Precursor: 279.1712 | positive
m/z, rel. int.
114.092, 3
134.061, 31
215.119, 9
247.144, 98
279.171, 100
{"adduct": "[M+H]+", "formula": "C15H22N2O3", "fragments": "247.144 C14H19N2O2+; 215.119 C13H15N2O+; 134.061 C8H8NO+", "rdbe": "6", "smiles": "COCC1CC(OC)CN1Cc1cccc(C(N)=O)c1", "instrument": "Bruker timsTOF Pro 2", "collision_energy": "20 eV", "ccs": "164.0"}
